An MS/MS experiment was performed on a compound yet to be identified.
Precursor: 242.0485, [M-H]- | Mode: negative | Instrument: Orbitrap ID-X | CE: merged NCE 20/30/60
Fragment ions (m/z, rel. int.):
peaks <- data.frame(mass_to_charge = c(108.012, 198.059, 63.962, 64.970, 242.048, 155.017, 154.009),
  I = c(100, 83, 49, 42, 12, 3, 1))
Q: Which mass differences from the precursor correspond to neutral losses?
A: CO2 (carbon dioxide) to 198.059
Q: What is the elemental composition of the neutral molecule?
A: C10H13NO4S
Q: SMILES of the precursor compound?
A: Cc1ccc(S(=O)(=O)N(C)C)cc1C(=O)O
